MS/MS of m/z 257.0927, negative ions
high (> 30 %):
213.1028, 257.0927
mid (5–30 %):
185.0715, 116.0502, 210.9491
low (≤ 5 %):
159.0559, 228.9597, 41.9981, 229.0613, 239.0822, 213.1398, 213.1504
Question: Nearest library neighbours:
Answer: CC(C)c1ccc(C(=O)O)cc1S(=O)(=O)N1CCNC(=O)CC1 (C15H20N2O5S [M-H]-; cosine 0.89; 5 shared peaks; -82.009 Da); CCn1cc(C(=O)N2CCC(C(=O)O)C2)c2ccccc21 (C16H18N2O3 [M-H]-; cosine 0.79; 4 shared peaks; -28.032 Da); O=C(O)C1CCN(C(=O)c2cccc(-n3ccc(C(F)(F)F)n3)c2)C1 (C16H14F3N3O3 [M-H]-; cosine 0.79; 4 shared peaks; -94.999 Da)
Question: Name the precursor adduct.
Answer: [M-H]-
Question: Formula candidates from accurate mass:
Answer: C10H18F3O2P (+1.3 ppm), C14H14N2O3 (-1.8 ppm), C6H16ClFN6O2 (-2.9 ppm), C7H20ClN4O2P (-4.9 ppm); 11 CHNOPSFCl formulas within 5 ppm
Question: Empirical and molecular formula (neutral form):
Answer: C14H14N2O3
Question: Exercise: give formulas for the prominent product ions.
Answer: 213.1028 C13H13N2O-, 185.0715 C11H9N2O-, 159.0559 C9H7N2O-, 116.0502 C8H6N-
Question: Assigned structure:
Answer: OC(=O)C1(NC(=O)c2cc3ccccc3[nH]2)CCC1
Question: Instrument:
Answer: Orbitrap ID-X
Question: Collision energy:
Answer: NCE 20%
